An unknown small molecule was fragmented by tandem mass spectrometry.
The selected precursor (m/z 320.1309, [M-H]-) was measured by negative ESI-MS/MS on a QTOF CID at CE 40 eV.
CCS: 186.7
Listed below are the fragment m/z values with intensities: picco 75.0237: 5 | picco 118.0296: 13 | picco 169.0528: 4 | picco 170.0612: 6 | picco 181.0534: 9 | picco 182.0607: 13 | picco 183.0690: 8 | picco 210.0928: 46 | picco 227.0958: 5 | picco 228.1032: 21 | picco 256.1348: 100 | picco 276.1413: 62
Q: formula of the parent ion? C17H19FNO4-
Note: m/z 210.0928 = C14H12NO-
Mass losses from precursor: CO2 (carbon dioxide) to 276.1413
So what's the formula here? C17H20FNO4
Unsaturation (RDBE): 8
Moieties: carboxylic acid, amide, benzene ring, piperidine, pyrrolidine, aryl fluoride
Structure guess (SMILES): CCOC1CC2CCC(C1)N2C(=O)c1ccc(C(=O)O)cc1F
